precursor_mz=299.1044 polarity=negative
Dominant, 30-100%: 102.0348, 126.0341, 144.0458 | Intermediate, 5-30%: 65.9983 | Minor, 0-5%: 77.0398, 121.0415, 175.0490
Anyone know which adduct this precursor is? [M-H]-. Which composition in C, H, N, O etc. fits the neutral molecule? C16H16N2O4. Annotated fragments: 144.0458 C9H6NO-, 126.0341 C9H4N-, 65.9983 C3NO-. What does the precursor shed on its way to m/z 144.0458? C7H9NO3. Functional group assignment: carboxylic acid, amide, benzene ring, piperidine. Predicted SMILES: c1ccccc1-c1cc(C(=O)N2CCCCC2C(=O)O)no1. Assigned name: (2R)-1-(5-phenyl-1,2-oxazole-3-carbonyl)piperidine-2-carboxylic acid. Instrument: Bruker timsTOF Pro 2. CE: 60 eV. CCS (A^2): 238.9.
